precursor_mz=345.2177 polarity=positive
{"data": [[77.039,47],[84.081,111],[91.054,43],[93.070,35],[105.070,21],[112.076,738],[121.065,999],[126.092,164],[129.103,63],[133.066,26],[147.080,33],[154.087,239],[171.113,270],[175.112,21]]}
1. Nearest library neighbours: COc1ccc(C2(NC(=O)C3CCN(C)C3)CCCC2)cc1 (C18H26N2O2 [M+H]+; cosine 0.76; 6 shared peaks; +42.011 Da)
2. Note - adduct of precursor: [M+H]+
3. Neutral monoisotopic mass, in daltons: 344.2100
4. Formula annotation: C20H28N2O3
5. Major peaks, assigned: 171.113 C8H15N2O2+, 154.087 C8H12NO2+, 126.092 C7H12NO+, 121.065 C8H9O+, 112.076 C6H10NO+
6. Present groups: amide, benzene ring, piperidine
7. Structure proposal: CC(=O)N1CCC(C(=O)NCc2ccc(C)cc2OCC2CC2)CC1
8. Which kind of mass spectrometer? Bruker timsTOF Pro 2
9. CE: 40 eV
10. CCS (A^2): 183.2
